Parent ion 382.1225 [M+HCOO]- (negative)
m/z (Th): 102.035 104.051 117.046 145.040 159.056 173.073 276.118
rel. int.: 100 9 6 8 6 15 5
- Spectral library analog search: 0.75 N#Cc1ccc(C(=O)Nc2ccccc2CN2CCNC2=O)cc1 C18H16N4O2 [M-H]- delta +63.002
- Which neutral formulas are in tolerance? C19H19N3OS (-1.7 ppm), C13H21ClF5NO (+3.3 ppm), C8H21F2N5O5S (+3.4 ppm), C9H20FN9S2 (-7.2 ppm), C15H19N3O6 (-9.2 ppm); 59 CHNOPSFCl formulas within 10 ppm
- Predicted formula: C19H19N3OS
- MS2 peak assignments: 173.073 C10H9N2O-; 104.051 C7H6N-; 102.035 C7H4N-
- Which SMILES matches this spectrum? C(#N)c1ccc(CNc2cccc(C(=O)N3CCSCC3)c2)cc1
- Instrument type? Bruker timsTOF Pro 2
- Energy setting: 60 eV
- Collision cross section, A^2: 194.8
